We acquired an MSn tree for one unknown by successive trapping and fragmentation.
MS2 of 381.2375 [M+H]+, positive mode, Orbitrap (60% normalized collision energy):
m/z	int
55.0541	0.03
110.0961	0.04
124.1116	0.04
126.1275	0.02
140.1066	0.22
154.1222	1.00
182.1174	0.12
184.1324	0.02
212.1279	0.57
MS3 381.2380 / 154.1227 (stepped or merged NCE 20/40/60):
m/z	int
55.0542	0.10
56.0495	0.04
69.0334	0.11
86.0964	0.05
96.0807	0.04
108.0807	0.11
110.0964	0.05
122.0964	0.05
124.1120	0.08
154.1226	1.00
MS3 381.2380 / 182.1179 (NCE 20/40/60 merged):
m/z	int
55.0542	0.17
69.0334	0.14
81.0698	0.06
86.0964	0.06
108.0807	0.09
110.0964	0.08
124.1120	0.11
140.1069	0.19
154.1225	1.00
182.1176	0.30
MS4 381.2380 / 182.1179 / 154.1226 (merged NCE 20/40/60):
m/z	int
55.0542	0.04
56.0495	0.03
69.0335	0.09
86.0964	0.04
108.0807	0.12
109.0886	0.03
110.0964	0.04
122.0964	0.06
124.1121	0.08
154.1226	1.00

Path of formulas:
C20H33N2O5+, minus C11H17NO4 gives C9H16NO+
C20H33N2O5+, minus C10H17NO3 gives C10H16NO2+, minus CO gives C9H16NO+
{"formula": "C20H32N2O5", "smiles": "CC1(C)CN(C(=O)COCC(=O)N2CC(C)(C)C3COCC32)C2COCC21"}
